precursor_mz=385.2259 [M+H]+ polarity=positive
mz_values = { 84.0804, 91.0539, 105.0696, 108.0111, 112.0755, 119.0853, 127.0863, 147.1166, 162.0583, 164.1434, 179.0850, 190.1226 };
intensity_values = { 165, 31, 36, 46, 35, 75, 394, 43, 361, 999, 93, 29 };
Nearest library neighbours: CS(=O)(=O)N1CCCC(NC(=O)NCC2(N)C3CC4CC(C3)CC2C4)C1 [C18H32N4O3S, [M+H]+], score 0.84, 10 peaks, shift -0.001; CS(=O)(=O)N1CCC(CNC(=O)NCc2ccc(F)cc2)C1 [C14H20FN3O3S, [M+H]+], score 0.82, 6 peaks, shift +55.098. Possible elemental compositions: C16H34FN2O5P (-0.8 ppm), C18H32N4O3S (-2.3 ppm), C15H34Cl2N6O (+3.9 ppm), C26H28N2O (-4.0 ppm), C11H32N10OS2 (-4.1 ppm); 28 CHNOPSFCl formulas within 5 ppm. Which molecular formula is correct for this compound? C18H32N4O3S. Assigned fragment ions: 164.1434 C11H18N+, 162.0583 C6H12NO2S+, 127.0863 C6H11N2O+. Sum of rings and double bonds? 5. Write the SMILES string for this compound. C1C2CC3CC(C2)C(N)(CNC(=O)NCC2CCCN2S(C)(=O)=O)C1C3. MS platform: Orbitrap ID-X. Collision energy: 60% (normalized).
